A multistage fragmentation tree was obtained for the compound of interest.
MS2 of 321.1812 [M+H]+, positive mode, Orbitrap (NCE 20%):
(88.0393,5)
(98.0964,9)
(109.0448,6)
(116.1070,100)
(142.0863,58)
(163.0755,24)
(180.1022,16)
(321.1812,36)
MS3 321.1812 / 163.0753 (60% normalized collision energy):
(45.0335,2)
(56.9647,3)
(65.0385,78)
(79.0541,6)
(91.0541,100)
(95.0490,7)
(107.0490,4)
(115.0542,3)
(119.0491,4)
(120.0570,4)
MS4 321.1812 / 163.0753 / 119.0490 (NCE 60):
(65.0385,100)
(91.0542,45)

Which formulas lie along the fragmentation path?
C17H25N2O4+, minus C7H14N2O2 gives C10H11O2+, minus C2H4O gives C8H7O+
FORMULA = C17H24N2O4
SMILES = O=C(NCCc1ccc2c(c1)OCCO2)N1CCCC(CO)C1
